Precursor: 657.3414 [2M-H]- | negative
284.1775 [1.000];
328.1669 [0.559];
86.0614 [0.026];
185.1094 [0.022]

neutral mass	329.1739
formula	C18H23N3O3
fragments	328.1669 C18H22N3O3-, 284.1775 C17H22N3O-
rdbe	9
smiles	CC(C)c1nn(-c2ccccc2)cc1CNC(=O)C(C)(C)C(=O)O
instrument	Bruker timsTOF Pro 2
collision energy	stepped 20/40/60 eV
ccs	247.6
